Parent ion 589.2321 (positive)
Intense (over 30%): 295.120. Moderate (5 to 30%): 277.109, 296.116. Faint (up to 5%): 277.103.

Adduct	[2M+H]+
Formula	C16H14N4O2
Fragments	295.120 C16H15N4O2+; 277.109 C16H13N4O+
Rdbe	12
Smiles	c1(-c2cccc(C(=O)Nc3cccc(CO)c3)c2)ncn[nH]1
Instrument	Bruker timsTOF Pro 2
Collision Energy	20 eV
Ccs	223.3
